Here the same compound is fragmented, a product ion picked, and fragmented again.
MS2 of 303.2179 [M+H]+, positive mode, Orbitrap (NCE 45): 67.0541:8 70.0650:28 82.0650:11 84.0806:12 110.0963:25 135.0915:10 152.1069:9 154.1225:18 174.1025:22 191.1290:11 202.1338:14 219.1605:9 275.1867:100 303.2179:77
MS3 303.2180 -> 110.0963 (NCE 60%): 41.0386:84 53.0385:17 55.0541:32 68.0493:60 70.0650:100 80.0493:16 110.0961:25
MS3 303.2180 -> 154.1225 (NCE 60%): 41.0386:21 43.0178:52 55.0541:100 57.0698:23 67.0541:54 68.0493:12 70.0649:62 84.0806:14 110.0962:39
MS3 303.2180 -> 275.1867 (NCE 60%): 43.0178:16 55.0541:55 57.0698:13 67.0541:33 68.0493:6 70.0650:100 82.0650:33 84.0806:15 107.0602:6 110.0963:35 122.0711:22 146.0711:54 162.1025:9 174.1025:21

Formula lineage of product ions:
C17H27N4O+ -(C10H15N3O)-> C7H12N+
C17H27N4O+ -(C8H11N3)-> C9H16NO+
C17H27N4O+ -(C2H4)-> C15H23N4O+
FORMULA: C17H26N4O
SMILES: c1nc(NC2CCN(C3CCOCC3)C2)cc(C2CCC2)n1
NAME: 6-cyclobutyl-N-[1-(oxan-4-yl)pyrrolidin-3-yl]pyrimidin-4-amine
